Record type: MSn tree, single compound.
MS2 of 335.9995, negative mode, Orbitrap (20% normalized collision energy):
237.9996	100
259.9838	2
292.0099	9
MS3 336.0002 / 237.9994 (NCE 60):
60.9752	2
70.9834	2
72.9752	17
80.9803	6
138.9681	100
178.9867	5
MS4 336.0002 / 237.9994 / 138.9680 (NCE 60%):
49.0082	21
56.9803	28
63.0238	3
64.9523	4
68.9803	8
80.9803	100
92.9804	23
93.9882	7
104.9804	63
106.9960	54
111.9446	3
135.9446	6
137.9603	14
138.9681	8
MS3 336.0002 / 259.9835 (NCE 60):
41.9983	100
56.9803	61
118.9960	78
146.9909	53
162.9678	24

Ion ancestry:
C14H10NO5S2-, minus C4H2O3 gives C10H8NO2S2-
C14H10NO5S2-, minus C2H4O3 gives C12H6NO2S2-
{"adduct": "[M-H]-", "formula": "C14H11NO5S2", "class": "Organoheterocyclic compounds / Bi- and oligothiophenes", "smiles": "COC(=O)c1sc(-c2cccs2)cc1NC(=O)C=CC(=O)O"}
